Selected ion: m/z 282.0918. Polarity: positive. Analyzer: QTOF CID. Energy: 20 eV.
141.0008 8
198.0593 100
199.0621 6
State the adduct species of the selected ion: [M+H]+. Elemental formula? C12H15N3O3S. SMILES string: N(C)(Cc1ccsc1C(=O)O)C(C)c1nc(C)no1. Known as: 3-({methyl[1-(3-methyl-1,2,4-oxadiazol-5-yl)ethyl]amino}methyl)thiophene-2-carboxylic acid.
